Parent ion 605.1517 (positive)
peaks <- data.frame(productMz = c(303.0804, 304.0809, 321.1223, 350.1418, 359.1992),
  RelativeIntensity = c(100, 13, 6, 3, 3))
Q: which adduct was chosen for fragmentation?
[2M+H]+
Exact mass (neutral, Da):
302.0725
Molecular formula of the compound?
C15H14N2O3S
Instrument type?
Bruker timsTOF Pro 2
CE:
20 eV
CCS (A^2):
231.1
